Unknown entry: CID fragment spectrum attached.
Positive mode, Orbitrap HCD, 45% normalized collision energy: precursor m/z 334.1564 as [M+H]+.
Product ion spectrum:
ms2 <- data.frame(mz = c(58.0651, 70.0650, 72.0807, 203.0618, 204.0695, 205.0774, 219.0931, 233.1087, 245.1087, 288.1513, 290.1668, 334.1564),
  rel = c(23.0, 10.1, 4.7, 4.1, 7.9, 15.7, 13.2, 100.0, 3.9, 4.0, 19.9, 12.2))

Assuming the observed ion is [M+H]+, M is 334.1564 - 1.0073 = 333.1491 Da.
There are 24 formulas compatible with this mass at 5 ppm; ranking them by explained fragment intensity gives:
C17H20FN3O3 +0.8 ppm, 100%
C8H22F2N7O3P +0.4 ppm, 96%
C9H24FN5O5S +2.7 ppm, 92%
Fragment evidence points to C17H20FN3O3; deviation +0.8 ppm, 9 rings plus double bonds.
Peak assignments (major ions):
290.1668 C16H21FN3O+, loss of carbon dioxide (CO2)
233.1087 C13H14FN2O+, loss of C4H7NO2
219.0931 C12H12FN2O+, loss of C5H9NO2
205.0774 C11H10FN2O+, loss of C6H11NO2
204.0695 C11H9FN2O+, loss of C6H12NO2
70.0650 C4H8N+, loss of C13H13FN2O3
58.0651 C3H8N+, loss of C14H13FN2O3
Bond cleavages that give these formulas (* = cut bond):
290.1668 *c1cn(CC)c2cc(N3CCN(C)CC3)c(F)cc2c1=O
Output: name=Pefloxacin; formula=C17H20FN3O3; smiles=CCn1cc(C(=O)O)c(=O)c2cc(F)c(N3CCN(C)CC3)cc21
